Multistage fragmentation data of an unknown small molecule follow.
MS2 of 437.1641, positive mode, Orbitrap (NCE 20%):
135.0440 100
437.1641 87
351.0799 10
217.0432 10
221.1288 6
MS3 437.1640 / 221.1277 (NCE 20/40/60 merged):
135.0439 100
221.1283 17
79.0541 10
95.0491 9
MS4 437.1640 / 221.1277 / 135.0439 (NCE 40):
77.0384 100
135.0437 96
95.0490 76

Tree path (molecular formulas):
C23H25N4O3S+, minus C11H8N2OS gives C12H17N2O2+, minus C4H10N2 gives C8H7O2+
Adduct: [M+H]+
Formula: C23H24N4O3S
Smiles: N(c1ccccc1)c1nc(CC(=O)N2CCN(Cc3ccc4c(c3)OCO4)CC2)cs1
